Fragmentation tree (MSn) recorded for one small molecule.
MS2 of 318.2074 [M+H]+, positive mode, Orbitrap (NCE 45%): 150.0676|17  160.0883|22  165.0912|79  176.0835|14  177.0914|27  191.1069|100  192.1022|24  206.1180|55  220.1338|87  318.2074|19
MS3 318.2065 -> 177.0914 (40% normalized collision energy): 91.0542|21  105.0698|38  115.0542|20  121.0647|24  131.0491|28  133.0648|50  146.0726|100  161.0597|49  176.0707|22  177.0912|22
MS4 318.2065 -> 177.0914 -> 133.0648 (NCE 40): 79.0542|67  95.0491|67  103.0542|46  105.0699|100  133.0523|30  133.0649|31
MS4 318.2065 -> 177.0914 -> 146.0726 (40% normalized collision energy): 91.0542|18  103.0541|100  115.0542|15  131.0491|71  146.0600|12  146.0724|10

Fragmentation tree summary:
C19H28NO3+ -(C8H15NO)-> C11H13O2+ -(C2H4O)-> C9H9O+
C19H28NO3+ -(C8H15NO)-> C11H13O2+ -(CH3O)-> C10H10O+
Neutral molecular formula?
C19H27NO3
Identify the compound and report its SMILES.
COc1cc2c(cc1OC)C1CC(=O)C(CC(C)C)CN1CC2
